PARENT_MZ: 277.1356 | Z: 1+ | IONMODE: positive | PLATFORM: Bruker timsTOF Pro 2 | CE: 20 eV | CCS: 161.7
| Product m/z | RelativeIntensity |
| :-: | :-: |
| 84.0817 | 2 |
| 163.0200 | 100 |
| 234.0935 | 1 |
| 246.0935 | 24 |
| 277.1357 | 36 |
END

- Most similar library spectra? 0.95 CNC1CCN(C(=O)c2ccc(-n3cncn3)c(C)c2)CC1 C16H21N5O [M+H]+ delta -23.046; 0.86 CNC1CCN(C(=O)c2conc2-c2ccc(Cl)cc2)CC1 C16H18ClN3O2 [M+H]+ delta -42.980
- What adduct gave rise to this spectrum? [M+H]+
- What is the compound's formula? C15H17FN2O2
- Determine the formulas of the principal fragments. 246.0935 C14H13FNO2+, 163.0200 C9H4FO2+
- What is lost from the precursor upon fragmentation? CH5N (methylamine) to 246.0935
- Best-matching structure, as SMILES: CNC1CCN(C(=O)c2ccc(F)c3occc23)CC1
